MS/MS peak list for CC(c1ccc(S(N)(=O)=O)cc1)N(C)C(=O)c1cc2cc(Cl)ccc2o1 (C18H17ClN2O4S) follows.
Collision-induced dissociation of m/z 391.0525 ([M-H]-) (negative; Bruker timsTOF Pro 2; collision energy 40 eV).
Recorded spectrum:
118.066 52; 150.996 64 [C8H4ClO-]; 182.029 100 [C8H8NO2S-]; 184.043 3 [C8H10NO2S-]; 251.049 4; 334.030 2 [C16H13ClNO3S-]; 391.052 5 [C18H16ClN2O4S-]
